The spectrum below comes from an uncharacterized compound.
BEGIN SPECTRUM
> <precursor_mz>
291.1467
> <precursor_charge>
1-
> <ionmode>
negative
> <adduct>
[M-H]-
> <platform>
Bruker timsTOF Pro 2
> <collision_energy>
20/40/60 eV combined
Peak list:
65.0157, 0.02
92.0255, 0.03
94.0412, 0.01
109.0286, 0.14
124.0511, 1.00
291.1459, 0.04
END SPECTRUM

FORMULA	C14H20N4O3
SMILES	COc1nccc(NC(=O)NC2CCOC(C3CC3)C2)n1
